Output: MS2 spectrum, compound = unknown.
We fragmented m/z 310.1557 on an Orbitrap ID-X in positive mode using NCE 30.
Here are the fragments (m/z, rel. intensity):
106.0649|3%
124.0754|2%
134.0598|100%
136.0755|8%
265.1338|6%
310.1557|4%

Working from [M+H]+: M = 310.1557 - 1.0073 = 309.1484 Da.
For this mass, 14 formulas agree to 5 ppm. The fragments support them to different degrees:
C15H20FN3O3 -1.4 ppm, 100%
C18H19N3O2 +2.3 ppm, 100%
C16H24NO3P -3.1 ppm, 100%
C17H24ClNO2 -3.7 ppm, 100%
Fragment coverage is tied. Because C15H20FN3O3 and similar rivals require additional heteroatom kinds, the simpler C18H19N3O2 is chosen (+2.3 ppm; RDBE 11).
Candidate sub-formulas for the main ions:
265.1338 C17H17N2O+, loss of formamide (or NH3 + CO) (CH3NO)
136.0755 C8H10NO+, loss of C10H10N2O
134.0598 C8H8NO+, loss of C10H12N2O
106.0649 C7H8N+, loss of C11H12N2O2
All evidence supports C18H19N3O2 with the connectivity Cc1ccc(C(=O)N2Cc3ccccc3CC2C(N)=O)c(C)n1.
